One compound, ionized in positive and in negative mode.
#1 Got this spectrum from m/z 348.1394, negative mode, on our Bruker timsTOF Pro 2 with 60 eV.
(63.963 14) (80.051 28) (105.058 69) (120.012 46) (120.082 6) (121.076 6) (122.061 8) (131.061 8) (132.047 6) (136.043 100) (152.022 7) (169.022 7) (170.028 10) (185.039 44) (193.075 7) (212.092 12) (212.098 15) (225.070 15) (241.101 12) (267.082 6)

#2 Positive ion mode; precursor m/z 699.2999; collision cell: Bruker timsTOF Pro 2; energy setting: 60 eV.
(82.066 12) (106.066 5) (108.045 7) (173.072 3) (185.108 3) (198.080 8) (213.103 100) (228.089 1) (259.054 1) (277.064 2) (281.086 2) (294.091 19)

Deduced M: 349.1467 from 348.1394 as [M-H]-; 349.1463 from 699.2999 as [2M+H]+.
formula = C17H23N3O3S
fragments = from the [M-H]- precursor, 185.039 C7H9N2O2S-, 136.043 C4H10NO2S-, 120.012 C3H6NO2S-, 105.058 C7H7N-, 80.051 C5H6N-
smiles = Cc1ccc(NC(=O)c2[nH]ccc2C)cc1S(=O)(=O)NC(C)(C)C
